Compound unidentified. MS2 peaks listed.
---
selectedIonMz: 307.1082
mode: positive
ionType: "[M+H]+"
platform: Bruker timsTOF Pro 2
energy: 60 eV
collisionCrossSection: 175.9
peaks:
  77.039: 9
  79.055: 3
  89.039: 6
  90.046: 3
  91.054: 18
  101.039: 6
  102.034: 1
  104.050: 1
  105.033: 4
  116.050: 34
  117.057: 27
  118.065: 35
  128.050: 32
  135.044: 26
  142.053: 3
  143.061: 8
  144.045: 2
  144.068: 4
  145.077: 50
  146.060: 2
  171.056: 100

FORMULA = C18H14N2O3
SMILES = O=C(Cc1ccc2c(c1)OCO2)Nc1cnc2ccccc2c1
